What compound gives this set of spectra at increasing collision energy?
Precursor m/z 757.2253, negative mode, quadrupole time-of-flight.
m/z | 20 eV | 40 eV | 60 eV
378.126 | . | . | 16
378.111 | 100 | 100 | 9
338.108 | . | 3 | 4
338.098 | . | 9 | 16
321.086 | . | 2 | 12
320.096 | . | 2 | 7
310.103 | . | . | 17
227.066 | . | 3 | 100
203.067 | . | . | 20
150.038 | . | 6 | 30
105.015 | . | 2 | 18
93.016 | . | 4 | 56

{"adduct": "[2M-H]-", "fragments": "93.016 C3H3F2O-", "formula": "C18H19F2N3O2S", "smiles": "Cc1nn(Cc2ccccc2)c2sc(C(=O)NCCC(O)C(F)F)cc12"}
